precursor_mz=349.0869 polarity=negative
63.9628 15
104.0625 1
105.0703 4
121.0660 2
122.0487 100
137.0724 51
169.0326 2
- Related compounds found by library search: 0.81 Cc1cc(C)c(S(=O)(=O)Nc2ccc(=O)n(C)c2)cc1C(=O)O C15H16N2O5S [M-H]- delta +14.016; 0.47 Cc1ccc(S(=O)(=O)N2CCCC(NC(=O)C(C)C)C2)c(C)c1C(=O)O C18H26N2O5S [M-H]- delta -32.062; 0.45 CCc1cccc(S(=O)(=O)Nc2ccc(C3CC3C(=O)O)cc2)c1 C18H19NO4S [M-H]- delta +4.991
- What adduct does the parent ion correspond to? [M-H]-
- Formula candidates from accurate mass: C24H14O3 (-0.3 ppm), C16H18N2O5S (+1.5 ppm), C12H24ClFO6S (-7.0 ppm); 114 CHNOPSFCl formulas within 10 ppm
- Formula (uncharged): C16H18N2O5S
- RDBE: 9
- Elucidated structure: Cc1cc(S(=O)(=O)Nc2c(C)ccn(C)c2=O)cc(C(=O)O)c1C
- Substance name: 5-[(1,4-dimethyl-2-oxo-1,2-dihydropyridin-3-yl)sulfamoyl]-2,3-dimethylbenzoic acid
- Instrument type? Bruker timsTOF Pro 2
- Which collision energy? 60 eV
- Collision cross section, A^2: 172.1
